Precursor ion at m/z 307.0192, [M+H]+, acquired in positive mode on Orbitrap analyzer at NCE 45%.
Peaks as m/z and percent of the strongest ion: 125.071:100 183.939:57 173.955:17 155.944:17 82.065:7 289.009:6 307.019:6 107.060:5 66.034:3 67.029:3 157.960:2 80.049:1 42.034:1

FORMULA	C12H11BrN4O
GROUPS	amide, pyridine, pyrimidine, aryl bromide
SMILES	Cc1cc(C)nc(NC(=O)c2cncc(Br)c2)n1
